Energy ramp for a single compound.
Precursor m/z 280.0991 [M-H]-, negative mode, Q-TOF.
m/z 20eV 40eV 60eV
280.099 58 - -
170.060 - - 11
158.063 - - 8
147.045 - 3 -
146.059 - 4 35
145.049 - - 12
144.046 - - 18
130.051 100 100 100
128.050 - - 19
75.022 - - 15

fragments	170.060 C11H8NO-, 130.051 C5H8NO3-, 128.050 C9H6N-, 75.022 C6H3-
formula	C14H16FNO4
smiles	O=C(O)C1CN(C(=O)CCc2ccccc2F)CCO1
